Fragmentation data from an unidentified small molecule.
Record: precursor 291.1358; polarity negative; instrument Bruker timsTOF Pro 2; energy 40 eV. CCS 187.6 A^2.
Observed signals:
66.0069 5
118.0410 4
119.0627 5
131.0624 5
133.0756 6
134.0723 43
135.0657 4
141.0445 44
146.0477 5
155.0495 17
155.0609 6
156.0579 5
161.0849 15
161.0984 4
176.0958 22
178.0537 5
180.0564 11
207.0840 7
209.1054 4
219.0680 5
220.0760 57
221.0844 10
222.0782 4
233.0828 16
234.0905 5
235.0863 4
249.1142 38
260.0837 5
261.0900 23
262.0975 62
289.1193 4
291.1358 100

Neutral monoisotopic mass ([M-H]-): 291.1358 + 1.0073 = 292.1431 Da
The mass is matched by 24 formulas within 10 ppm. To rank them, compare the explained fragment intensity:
C16H16N6 -1.9 ppm, 93%
C8H20N8O2S +0.3 ppm, 84%
C13H17FN6O -5.9 ppm, 79%
C9H21N6O3P +6.2 ppm, 75%
C8H17FN8O3 +7.9 ppm, 73%
Highest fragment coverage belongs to C16H16N6, which deviates by -1.9 ppm and has RDBE 12.
Can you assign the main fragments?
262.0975 C14H10N6-, loss of C2H5
261.0900 C14H9N6-, loss of C2H6
176.0958 C8H10N5-, loss of C8H5N
161.0849 C8H9N4-, loss of C8H6N2
146.0477 C6H4N5-, loss of C10H11N
133.0756 C8H9N2-, loss of C8H6N4
131.0624 C8H7N2-, loss of C8H8N4
The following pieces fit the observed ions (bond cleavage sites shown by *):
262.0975 *Cc1cc(Nc2ccc3[nH]ccc3c2)n2ncnc2n1
261.0900 *Cc1cc(Nc2ccc3[nH]ccc3c2)n2ncnc2n1
176.0958 *Nc1cc(CCC)nc2ncnn12
161.0849 *c1cc(CCC)nc2ncnn12
Match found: C16H16N6 / c12ncnn1c(Nc1ccc3[nH]ccc3c1)cc(CCC)n2
